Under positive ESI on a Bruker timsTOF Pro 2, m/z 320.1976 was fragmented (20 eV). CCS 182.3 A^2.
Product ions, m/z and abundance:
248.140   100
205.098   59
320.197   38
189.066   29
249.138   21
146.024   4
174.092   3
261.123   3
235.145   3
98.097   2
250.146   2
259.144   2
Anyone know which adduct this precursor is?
[M+H]+
Elemental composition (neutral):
C17H25N3O3
Inferred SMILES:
CC(C)NC(=O)Nc1cccc(C(=O)N2CCOCC2(C)C)c1
What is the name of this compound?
1-[3-(3,3-dimethylmorpholine-4-carbonyl)phenyl]-3-(propan-2-yl)urea
